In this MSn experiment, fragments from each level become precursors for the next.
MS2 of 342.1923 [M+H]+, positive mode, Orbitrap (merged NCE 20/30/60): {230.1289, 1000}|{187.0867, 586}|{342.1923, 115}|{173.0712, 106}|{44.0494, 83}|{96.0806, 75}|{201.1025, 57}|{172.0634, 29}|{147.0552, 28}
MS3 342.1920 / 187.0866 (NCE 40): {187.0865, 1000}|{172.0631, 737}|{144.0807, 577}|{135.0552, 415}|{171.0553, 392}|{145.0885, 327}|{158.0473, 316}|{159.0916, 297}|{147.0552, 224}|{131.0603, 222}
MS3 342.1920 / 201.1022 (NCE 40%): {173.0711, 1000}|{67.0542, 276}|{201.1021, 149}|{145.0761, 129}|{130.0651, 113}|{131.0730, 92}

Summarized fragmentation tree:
C18H24N5O2+, minus C7H13N3O gives C11H11N2O+
C18H24N5O2+, minus C6H11N3O gives C12H13N2O+
FORMULA: C18H23N5O2
SMILES: CC(C)c1noc(CN2CCC(n3c(=O)[nH]c4ccccc43)CC2)n1
